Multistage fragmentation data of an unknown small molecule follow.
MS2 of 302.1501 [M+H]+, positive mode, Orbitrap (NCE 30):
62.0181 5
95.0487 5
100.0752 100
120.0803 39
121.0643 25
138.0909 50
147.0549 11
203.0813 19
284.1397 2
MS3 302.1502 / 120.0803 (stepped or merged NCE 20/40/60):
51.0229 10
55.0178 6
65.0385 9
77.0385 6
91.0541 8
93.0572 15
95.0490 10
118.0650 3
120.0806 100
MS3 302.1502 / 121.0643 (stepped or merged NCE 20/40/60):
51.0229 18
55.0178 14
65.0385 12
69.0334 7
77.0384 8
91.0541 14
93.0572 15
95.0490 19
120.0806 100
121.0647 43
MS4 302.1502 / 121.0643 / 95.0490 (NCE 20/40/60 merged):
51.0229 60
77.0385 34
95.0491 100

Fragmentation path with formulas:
C16H20N3O3+, minus C8H10N2O3 gives C8H10N+
C16H20N3O3+, minus C8H11N3O2 gives C8H9O+, minus C2H2 gives C6H7O+
{"formula": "C16H19N3O3", "np_class": "Alkaloids > Anthranilic acid alkaloids > Quinazoline alkaloids", "smiles": "O=C(CC1NCCCC1O)Cn1cnc2ccccc2c1=O", "name": "Febrifugine", "main_genus": "Hydrangea"}
